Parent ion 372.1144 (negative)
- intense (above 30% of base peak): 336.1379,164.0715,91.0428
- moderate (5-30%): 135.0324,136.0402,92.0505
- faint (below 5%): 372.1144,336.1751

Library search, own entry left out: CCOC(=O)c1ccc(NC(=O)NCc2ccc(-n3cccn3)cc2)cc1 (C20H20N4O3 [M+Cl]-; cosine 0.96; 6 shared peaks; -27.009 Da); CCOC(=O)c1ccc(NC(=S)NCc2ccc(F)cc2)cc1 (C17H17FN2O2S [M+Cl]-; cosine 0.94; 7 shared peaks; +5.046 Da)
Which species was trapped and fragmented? [M+Cl]-
Top-ranked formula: C16H23N3O3S
Inferred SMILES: CCOC(=O)c1ccc(NC(=S)NCCN2CCOCC2)cc1
Structure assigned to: ethyl 4-({[2-(morpholin-4-yl)ethyl]carbamothioyl}amino)benzoate
Instrument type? Orbitrap ID-X, MSn scans merged into one pseudo-MS2
Energy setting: NCE 15/20/40/60 merged
